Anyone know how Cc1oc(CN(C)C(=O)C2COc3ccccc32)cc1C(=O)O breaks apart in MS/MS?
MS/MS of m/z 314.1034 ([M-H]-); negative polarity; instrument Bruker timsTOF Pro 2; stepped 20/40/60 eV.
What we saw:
{119.051, 39} (C8H7O-)
{124.077, 74} (C7H10NO-)
{133.029, 26} (C8H5O2-)
{188.072, 39} (C11H10NO2-)
{204.067, 31} (C11H10NO3-)
{213.092, 100}
{270.114, 21} (C16H16NO3-)
{314.104, 53} (C17H16NO5-)
